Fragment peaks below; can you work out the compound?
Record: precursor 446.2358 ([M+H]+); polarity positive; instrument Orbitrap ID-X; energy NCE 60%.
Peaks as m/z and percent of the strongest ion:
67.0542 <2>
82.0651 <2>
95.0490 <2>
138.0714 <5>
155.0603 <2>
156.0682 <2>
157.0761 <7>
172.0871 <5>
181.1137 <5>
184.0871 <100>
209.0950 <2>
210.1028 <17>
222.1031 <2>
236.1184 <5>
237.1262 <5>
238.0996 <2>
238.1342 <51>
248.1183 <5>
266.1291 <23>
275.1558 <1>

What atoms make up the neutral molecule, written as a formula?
C26H28FN5O
Write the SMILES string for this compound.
O=C(C1CCN(c2ccc(-c3ccccc3)nn2)CC1)N1CCN(c2ccccc2F)CC1
